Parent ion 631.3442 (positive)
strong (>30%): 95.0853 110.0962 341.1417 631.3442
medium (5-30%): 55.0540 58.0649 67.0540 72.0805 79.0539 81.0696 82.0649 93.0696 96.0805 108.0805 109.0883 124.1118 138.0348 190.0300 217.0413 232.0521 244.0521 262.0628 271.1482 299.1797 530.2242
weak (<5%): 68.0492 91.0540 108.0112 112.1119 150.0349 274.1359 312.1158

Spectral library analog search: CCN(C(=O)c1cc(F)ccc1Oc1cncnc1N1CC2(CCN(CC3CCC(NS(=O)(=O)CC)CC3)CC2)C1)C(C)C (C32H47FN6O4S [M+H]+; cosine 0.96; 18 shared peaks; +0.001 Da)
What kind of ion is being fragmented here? [M+H]+
Formula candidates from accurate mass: C33H48F5N2O2P (-0.7 ppm), C32H47FN6O4S (+0.9 ppm), C23H52FN10O3PS2 (-2.8 ppm), C27H47F5N6O3S (+3.0 ppm); 226 CHNOPSFCl formulas within 5 ppm
Which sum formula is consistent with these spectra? C32H47FN6O4S
Formula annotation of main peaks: 341.1417 C18H18FN4O2+; 244.0521 C12H7FN3O2+; 232.0521 C11H7FN3O2+; 124.1118 C8H14N+; 110.0962 C7H12N+; 96.0805 C6H10N+; 95.0853 C7H11+; 67.0540 C5H7+
Class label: Ethers
2D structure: c1ncnc(N2CC3(CCN(CC4CCC(NS(C)(=O)=O)CC4)CC3)C2)c1Oc1ccc(F)cc1C(=O)N(C(C)C)C(C)C
Instrument: Orbitrap ID-X
Collision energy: stepped or merged NCE 20/60
